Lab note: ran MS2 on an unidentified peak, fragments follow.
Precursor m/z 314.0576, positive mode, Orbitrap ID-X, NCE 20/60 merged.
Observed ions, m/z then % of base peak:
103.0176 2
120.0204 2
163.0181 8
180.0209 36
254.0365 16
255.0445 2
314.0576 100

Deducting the [M+H]+ adduct from the precursor gives 314.0576 - 1.0073 = 313.0503 Da.
Mass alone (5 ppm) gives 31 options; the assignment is C17H12ClNO3, error -0.8 ppm, RDBE 12.
Diagnostic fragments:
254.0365 C15H9ClNO+, loss of C2H4O2
180.0209 C9H7ClNO+, loss of C8H6O2
Assign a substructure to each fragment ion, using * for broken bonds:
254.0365 *c1ccc(Oc2ccnc3cc(Cl)ccc23)cc1
180.0209 *Oc1ccnc2cc(Cl)ccc12
Name: methyl 4-[(7-chloro-4-quinolinyl)oxy]benzoate; Formula: C17H12ClNO3; SMILES: COC(=O)c1ccc(Oc2ccnc3cc(Cl)ccc23)cc1
